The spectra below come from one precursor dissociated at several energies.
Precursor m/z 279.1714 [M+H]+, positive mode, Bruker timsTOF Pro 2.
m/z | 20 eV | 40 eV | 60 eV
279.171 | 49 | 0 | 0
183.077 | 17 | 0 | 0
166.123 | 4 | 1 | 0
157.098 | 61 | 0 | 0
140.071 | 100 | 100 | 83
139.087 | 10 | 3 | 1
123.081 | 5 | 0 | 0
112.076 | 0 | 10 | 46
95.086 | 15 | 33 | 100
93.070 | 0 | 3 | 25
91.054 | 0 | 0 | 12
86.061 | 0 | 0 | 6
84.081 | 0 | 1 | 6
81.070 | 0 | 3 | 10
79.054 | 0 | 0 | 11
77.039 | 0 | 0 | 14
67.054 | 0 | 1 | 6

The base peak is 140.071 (C7H10NO2+) when the collision energy is low and 95.086 (C7H11+) when it is high.
Which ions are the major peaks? 183.077 C8H11N2O3+; 157.098 C7H13N2O2+; 140.071 C7H10NO2+; 139.087 C7H11N2O+; 112.076 C6H10NO+; 95.086 C7H11+; 93.070 C7H9+; 91.054 C7H7+
Formula: C15H22N2O3
Which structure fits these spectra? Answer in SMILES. O=C(CC1=CCCCC1)NCCN1C(=O)CCCC1=O
